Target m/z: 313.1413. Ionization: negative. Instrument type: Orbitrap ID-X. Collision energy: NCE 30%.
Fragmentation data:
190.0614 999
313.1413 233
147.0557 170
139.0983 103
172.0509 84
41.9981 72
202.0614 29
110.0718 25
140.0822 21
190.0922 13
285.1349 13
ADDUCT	[M-H]-
FORMULA	C15H18N6O2
SMILES	CC(C)c1n[nH]c(CNC(=O)c2ccc3[nH]c(=O)n(C)c3c2)n1
